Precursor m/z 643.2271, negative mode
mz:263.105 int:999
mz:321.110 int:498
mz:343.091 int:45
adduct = [2M-H]-
formula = C15H18N2O6
rdbe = 8
groups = carboxylic acid; amide; benzene ring; morpholine
smiles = CNC(=O)C1CN(C(=O)c2ccc(OCC(=O)O)cc2)CCO1
instrument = Bruker timsTOF Pro 2
collision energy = 40 eV
ccs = 237.2
